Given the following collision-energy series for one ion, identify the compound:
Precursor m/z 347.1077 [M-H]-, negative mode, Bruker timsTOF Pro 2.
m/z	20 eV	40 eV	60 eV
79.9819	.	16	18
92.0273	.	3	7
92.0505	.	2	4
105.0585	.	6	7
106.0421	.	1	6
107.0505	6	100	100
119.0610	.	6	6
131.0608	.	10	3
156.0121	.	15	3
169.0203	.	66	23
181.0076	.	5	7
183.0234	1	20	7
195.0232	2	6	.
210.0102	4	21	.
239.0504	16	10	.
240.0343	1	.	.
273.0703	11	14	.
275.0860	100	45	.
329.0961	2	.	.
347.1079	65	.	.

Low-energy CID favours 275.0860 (C14H15N2O2S-), whereas high-energy CID favours 107.0505 (C7H7O-).
Give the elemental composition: C17H20N2O4S. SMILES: c1ccc(C)cc1OC(C)C(=O)NCc1cccc(S(N)(=O)=O)c1.
